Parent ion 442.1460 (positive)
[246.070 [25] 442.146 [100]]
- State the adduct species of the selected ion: [M+H]+
- Neutral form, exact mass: 441.1390
- Which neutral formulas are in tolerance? C22H24ClN5OS (-0.6 ppm), C13H30Cl2FN5O4S (+1.7 ppm), C11H20F5N7O6 (-1.8 ppm); 113 CHNOPSFCl formulas within 5 ppm
- Which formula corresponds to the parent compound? C22H24ClN5OS
- What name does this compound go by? 1-(3-CHLOROPHENYL)-4-(1-{[1,3]THIAZOLO[5,4-B]PYRIDIN-2-YL}PIPERIDINE-3-CARBONYL)PIPERAZINE
- Annotation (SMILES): O=C(C1CCCN(c2nc3cccnc3s2)C1)N1CCN(c2cccc(Cl)c2)CC1
- MS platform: Orbitrap ID-X
- Energy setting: NCE 20
